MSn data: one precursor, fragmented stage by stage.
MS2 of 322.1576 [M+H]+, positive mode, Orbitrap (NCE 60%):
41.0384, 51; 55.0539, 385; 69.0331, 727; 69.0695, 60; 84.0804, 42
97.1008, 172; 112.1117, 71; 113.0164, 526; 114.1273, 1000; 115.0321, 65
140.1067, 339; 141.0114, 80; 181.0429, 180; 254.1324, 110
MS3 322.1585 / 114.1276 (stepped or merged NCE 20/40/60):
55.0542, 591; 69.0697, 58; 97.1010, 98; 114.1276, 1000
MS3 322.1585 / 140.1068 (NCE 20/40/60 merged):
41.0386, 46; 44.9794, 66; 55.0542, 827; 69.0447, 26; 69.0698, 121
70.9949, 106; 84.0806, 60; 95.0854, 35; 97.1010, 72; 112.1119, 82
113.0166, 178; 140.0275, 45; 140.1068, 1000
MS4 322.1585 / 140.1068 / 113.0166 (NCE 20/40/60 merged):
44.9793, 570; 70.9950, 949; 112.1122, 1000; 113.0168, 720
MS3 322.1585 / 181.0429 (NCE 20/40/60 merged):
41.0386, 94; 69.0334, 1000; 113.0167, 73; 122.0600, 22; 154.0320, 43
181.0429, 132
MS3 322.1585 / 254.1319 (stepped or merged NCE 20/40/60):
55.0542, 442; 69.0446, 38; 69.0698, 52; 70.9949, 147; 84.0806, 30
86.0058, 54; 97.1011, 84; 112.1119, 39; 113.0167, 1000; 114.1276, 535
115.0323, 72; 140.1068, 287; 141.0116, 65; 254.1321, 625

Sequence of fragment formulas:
C16H24N3O2S+, minus C9H8N2O2S gives C7H16N+
C16H24N3O2S+, minus C8H10N2OS gives C8H14NO+
C16H24N3O2S+, minus C8H15NO gives C8H9N2OS+
C16H24N3O2S+, minus C4H4O gives C12H20N3OS+
Formula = C16H23N3O2S
Smiles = CCC1CCCCN1C(=O)Cc1csc(NC(=O)C2CC2)n1
